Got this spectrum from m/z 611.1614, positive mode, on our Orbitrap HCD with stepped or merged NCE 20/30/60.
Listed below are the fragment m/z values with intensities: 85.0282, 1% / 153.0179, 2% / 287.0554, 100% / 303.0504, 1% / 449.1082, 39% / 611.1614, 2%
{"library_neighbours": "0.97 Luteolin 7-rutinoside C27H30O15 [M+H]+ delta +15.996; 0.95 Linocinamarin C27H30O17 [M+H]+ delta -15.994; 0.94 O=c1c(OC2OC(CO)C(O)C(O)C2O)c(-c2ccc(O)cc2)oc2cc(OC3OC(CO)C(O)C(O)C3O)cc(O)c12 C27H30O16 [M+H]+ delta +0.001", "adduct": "[M+H]+", "formula": "C27H30O16", "precursor_ion": "C27H31O16+", "fragments": "449.1082 C21H21O11+, 287.0554 C15H11O6+", "class": "Flavonoids / Flavonoid glycosides", "smiles": "Oc1cc(O)c2c(=O)cc(-c3ccc(OC4OC(CO)C(O)C(O)C4O)c(OC4OC(CO)C(O)C(O)C4O)c3)oc2c1", "name": "Luteolin 3',4'-di-O-beta-D-glucopyranoside"}
